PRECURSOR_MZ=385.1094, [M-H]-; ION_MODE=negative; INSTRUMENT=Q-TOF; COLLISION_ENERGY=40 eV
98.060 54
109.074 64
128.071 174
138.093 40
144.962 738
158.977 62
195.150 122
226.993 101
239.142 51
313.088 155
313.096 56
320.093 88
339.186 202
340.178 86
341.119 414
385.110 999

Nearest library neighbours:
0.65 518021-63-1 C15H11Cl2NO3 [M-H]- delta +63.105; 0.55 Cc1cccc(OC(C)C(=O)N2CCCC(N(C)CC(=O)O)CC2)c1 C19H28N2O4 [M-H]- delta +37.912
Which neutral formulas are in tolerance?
C17H15F5N4O (+0.2 ppm), C18H24Cl2N2O3 (+0.7 ppm), C15H21F3O8 (-5.6 ppm), C12H16ClFN10O2 (+9.5 ppm); 152 CHNOPSFCl formulas within 10 ppm
Chemical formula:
C18H24Cl2N2O3
Parent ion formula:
C18H23Cl2N2O3-
Structure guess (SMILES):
CCC(CC)(NC(=O)C1CCC(C(=O)O)NC1)c1ccc(Cl)c(Cl)c1
